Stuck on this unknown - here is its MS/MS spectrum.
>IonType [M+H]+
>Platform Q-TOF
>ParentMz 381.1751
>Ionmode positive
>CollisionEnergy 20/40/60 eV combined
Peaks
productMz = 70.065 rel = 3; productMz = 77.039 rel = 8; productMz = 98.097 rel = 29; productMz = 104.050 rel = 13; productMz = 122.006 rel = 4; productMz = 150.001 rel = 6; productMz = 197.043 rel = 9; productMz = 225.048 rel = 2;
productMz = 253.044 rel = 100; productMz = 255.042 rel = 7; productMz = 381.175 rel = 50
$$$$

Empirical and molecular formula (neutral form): C21H24N4OS. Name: N-methyl-N-(1-methylpiperidin-4-yl)-1-phenyl-3-(thiophen-2-yl)-1H-pyrazole-4-carboxamide. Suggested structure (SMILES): CN1CCC(N(C)C(=O)c2cn(-c3ccccc3)nc2-c2cccs2)CC1.
